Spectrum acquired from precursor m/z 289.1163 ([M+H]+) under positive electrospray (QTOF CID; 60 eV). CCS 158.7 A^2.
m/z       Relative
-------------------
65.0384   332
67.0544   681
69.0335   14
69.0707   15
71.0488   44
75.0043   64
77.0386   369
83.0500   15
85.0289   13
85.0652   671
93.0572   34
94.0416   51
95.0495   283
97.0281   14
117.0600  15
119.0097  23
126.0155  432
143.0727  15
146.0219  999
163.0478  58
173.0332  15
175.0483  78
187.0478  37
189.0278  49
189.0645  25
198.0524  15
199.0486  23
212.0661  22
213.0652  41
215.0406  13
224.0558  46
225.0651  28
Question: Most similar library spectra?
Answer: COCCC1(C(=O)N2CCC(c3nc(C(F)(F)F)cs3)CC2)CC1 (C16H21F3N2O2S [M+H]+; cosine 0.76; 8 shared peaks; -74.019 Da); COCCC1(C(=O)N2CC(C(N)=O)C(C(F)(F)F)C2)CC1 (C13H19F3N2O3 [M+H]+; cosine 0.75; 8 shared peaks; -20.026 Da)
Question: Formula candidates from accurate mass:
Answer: C13H15F3N2O2 (+1.6 ppm), C8H16ClF3N6 (+4.6 ppm), C10H22ClFN2O2S (+5.4 ppm), C8H16N8O2S (-9.3 ppm); 32 CHNOPSFCl formulas within 10 ppm
Question: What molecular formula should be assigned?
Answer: C13H15F3N2O2
Question: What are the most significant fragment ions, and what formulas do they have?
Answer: 146.0219 C6H3F3N+; 85.0652 C5H9O+; 67.0544 C5H7+
Question: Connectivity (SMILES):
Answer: COCCC1(C(=O)Nc2cc(C(F)(F)F)ccn2)CC1
